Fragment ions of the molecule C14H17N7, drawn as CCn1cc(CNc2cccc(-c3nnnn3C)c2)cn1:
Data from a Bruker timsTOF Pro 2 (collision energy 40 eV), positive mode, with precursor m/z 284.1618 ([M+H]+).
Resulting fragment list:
(81.0458,533) = C4H5N2+
(90.0350,52) = C6H4N+
(92.0505,51) = C6H6N+
(95.0615,49) = C5H7N2+
(97.0771,92) = C5H9N2+
(105.0582,198) = C7H7N+
(109.0770,999) = C6H9N2+
(131.0610,458)
(132.0689,605)
(133.0760,388)
(147.0800,69)
(160.0877,250)
(213.1139,62)
(225.1138,119)
(227.1302,48)
(241.1456,442)
